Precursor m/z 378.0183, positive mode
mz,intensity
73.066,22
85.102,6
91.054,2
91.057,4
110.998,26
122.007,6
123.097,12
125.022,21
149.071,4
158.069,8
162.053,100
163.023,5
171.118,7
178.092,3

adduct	[M+H]+
candidate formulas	C12H6F3N3O8 (+0.9 ppm), C10H15Cl2F2N5S2 (-1.0 ppm), C15H11ClF3NO3S (+2.6 ppm), C12H10Cl2F5N3O (-2.9 ppm); 174 CHNOPSFCl formulas within 10 ppm
formula	C15H11ClF3NO3S
groups	amide; sulfone; benzene ring; trifluoromethyl; aryl chloride
smiles	O=C(CS(=O)(=O)c1ccc(Cl)cc1)Nc1ccc(C(F)(F)F)cc1
instrument	Bruker timsTOF Pro 2
collision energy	stepped 20/40/60 eV
ccs	197.0
